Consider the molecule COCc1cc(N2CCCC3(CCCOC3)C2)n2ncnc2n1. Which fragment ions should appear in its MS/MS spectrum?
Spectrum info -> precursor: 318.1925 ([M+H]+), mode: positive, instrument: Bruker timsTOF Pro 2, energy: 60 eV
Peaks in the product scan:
67.054 35
77.039 86
79.054 59
80.049 21
81.070 25
91.055 65
93.070 33
95.036 53
95.086 21
133.052 100
148.062 27
149.070 32
150.078 37
162.078 28
176.093 28
228.124 24
CCS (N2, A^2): 173.5
